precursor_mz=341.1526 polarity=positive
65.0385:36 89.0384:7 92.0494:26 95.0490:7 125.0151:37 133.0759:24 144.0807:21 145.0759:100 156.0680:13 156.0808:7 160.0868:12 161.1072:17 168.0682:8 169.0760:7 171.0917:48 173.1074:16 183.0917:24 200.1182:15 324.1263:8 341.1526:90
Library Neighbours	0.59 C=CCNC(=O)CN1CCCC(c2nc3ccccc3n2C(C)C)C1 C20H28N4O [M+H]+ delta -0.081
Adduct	[M+H]+
Formula	C19H21ClN4
Precursor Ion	C19H22ClN4+
Fragments	171.0917 C11H11N2+; 145.0759 C9H9N2+; 125.0151 C7H6Cl+; 92.0494 C6H6N+; 65.0385 C5H5+
Diagnostic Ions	125.0151 = chlorobenzyl
Groups	secondary amine; aniline nitrogen; benzene ring; piperidine; aryl chloride
Smiles	Clc1cccc(CN=C2Nc3ccccc3NC23CCNCC3)c1
Name	Liproxstatin-1
Instrument	Orbitrap ID-X, MSn scans merged into one pseudo-MS2
Collision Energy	merged NCE 20/40/45/60
